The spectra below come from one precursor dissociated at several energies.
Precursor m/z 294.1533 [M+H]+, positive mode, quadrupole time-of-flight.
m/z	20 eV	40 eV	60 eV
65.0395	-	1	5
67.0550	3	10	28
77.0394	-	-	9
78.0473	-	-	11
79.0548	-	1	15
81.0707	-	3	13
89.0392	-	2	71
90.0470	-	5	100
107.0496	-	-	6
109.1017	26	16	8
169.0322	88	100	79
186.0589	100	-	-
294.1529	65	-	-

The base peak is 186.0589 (C8H12NO2S+) when the collision energy is low and 90.0470 (C7H6+) when it is high.
Question: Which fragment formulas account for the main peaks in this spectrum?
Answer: 186.0589 C8H12NO2S+, 169.0322 C8H9O2S+, 109.1017 C8H13+, 90.0470 C7H6+, 89.0392 C7H5+, 81.0707 C6H9+, 79.0548 C6H7+, 78.0473 C6H6+
Question: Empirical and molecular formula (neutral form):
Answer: C16H23NO2S
Question: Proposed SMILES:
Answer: CS(=O)(=O)c1cccc(CNC2CC3CCC(C3)C2)c1
Question: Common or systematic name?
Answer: (1R,5S)-N-[(3-methanesulfonylphenyl)methyl]bicyclo[3.2.1]octan-3-amine
